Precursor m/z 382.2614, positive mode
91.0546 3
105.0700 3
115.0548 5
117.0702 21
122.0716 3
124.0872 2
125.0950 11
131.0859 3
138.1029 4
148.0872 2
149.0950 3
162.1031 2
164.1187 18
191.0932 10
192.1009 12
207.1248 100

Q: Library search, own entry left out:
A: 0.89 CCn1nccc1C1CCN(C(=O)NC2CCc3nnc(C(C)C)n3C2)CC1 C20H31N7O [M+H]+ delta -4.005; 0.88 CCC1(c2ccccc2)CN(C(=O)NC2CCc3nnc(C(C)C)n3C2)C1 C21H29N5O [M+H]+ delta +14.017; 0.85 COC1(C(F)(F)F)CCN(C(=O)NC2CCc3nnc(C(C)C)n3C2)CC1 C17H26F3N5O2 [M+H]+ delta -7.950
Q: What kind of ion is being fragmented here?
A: [M+H]+
Q: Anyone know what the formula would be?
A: C22H31N5O
Q: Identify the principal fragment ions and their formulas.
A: 207.1248 C10H15N4O+; 192.1009 C9H12N4O+; 191.0932 C9H11N4O+; 164.1187 C9H14N3+; 117.0702 C9H9+
Q: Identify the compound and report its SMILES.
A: CC(C)c1nc2n(n1)CC(NC(=O)N1CCc3ccccc3C(C)(C)C1)CC2
Q: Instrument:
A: Bruker timsTOF Pro 2
Q: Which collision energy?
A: 60 eV
Q: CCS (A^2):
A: 195.7
